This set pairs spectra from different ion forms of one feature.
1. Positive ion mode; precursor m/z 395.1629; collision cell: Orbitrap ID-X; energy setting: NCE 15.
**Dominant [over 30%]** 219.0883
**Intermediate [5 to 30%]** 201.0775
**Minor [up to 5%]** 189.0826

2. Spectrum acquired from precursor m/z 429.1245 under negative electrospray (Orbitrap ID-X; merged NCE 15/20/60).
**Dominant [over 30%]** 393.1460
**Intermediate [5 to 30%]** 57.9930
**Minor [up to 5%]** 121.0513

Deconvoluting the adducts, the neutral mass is 394.1556 from 395.1629 as [M+H]+; 394.1551 from 429.1245 as [M+Cl]-.
What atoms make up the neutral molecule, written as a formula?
C20H19FN6O2
Which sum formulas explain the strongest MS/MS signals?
from the [M+H]+ precursor, 219.0883 C10H11N4O2+, 201.0775 C10H9N4O+
Assigned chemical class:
Organoheterocyclic compounds > Quinolines and derivatives > Haloquinolines
Write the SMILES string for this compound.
c1nc(N2CC3C(C2)C3NCc2ccc3cc(F)ccc3n2)ncc1C(=O)NO
Compound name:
Nanatinostat
